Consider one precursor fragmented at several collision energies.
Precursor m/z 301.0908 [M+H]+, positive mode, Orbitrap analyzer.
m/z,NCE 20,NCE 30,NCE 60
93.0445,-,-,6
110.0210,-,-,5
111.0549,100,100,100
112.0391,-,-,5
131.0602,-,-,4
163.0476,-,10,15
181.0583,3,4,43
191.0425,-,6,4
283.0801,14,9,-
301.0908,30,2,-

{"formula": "C12H11F3N4O2", "name": "N-(3-hydroxypyridin-2-yl)-2-[1-(2,2,2-trifluoroethyl)-1H-pyrazol-3-yl]acetamide", "smiles": "O=C(Cc1ccn(CC(F)(F)F)n1)Nc1ncccc1O"}
